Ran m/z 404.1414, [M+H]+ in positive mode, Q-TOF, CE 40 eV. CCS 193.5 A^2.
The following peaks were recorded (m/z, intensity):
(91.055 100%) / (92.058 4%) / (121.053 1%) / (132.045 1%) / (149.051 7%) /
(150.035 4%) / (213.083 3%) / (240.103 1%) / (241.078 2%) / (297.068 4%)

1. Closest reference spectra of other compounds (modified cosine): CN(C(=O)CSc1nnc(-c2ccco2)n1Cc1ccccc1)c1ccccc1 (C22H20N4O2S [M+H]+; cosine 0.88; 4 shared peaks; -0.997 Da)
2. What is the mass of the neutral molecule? 403.1332
3. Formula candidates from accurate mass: C14H29NO8S2 (+1.6 ppm), C23H18FN3O3 (+2.2 ppm), C12H26N3O10P (-3.6 ppm), C13H26ClN3O9 (-4.1 ppm); 144 CHNOPSFCl formulas within 10 ppm
4. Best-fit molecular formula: C23H18FN3O3
5. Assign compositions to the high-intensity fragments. 297.068 C16H10FN2O3+, 149.051 C8H6FN2+, 91.055 C7H7+
6. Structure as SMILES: O=C(NCc1ccccc1)c1cccc(OCc2nc(-c3ccc(F)cc3)no2)c1
